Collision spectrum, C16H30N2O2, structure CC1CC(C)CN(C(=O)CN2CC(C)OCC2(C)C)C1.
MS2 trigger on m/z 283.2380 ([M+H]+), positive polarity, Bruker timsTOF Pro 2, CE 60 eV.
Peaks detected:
68.049[4] C4H6N+
69.071[4] C5H9+
70.065[100] C4H8N+
72.081[30] C4H10N+
82.066[5] C5H8N+
83.086[5] C6H11+
84.081[6] C5H10N+
86.061[4] C4H8NO+
96.082[10] C6H10N+
97.102[10] C7H13+
98.097[7] C6H12N+
110.097[6] C7H12N+
112.113[17] C7H14N+
114.129[73] C7H16N+
126.130[13] C8H16N+
142.123[23] C8H16NO+
